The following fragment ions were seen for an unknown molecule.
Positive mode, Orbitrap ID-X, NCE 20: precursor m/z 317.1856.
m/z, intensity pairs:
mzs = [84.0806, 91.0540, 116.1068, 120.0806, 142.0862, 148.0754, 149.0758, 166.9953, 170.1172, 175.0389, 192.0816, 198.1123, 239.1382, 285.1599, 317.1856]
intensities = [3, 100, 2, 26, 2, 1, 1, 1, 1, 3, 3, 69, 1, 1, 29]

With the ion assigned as [M+H]+, the free molecule has mass 317.1856 - 1.0073 = 316.1783.
Candidates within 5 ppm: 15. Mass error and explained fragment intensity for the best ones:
C16H26F2N2S -0.5 ppm, 95%
C18H24N2O3 -1.2 ppm, 98%
C12H25N6O2P +2.1 ppm, 63%
C15H25FN2O4 -4.8 ppm, 95%
In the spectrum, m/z 116.1068 is attributed to C6H14NO+ from C18H24N2O3, which C16H26F2N2S cannot reproduce.
Fragments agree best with C18H24N2O3, which has 8 rings plus double bonds and a -1.2 ppm error.
Interpretation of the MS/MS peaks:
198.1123 C10H16NO3+, loss of C8H9N
120.0806 C8H10N+, loss of C10H15NO3
91.0540 C7H7+, loss of C11H18N2O3; benzyl/tropylium
Portions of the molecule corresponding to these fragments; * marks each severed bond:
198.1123 *C(=O)CC(*)C(=O)N1CCCC(OC)C1
120.0806 *CN(*)Cc1ccccc1
91.0540 *Cc1ccccc1
Formula C18H24N2O3 - structure COC1CCCN(C(=O)C2CC(=O)N(Cc3ccccc3)C2)C1.
